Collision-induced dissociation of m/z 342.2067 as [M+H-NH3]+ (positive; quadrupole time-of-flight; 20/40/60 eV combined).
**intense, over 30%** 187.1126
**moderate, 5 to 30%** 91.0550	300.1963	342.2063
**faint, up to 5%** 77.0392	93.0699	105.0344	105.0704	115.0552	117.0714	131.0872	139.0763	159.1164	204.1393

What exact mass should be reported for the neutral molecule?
358.2256
Formula, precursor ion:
C21H28NO3+
Label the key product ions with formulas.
300.1963 C19H26NO2+; 187.1126 C13H15O+; 117.0714 C9H9+; 91.0550 C7H7+; 77.0392 C6H5+
Can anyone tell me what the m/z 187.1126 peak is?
C13H15O+
Fragment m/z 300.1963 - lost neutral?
C2H2O
Informative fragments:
105.0344 = benzoyl; 91.0550 = benzyl/tropylium; 77.0392 = phenyl
Neutral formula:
C21H30N2O3
Double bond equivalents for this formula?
8
Anyone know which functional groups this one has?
amide, benzene ring
Top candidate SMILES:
NC(=O)CC(NC(=O)c1ccc(C2CCCCC2)cc1)C1CCOCC1
